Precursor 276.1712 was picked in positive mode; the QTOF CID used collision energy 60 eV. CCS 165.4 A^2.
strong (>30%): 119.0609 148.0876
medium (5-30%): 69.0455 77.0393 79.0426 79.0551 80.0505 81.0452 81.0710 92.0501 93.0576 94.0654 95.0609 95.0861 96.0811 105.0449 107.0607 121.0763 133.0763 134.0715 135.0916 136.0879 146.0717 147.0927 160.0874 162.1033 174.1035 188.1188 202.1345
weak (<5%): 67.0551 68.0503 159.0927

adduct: [M+H]+
formula: C15H21N3O2
smiles: O=C(O)CCC1CCCN(c2ccnc(C3CC3)n2)C1
name: 3-[1-(2-cyclopropylpyrimidin-4-yl)piperidin-3-yl]propanoic acid
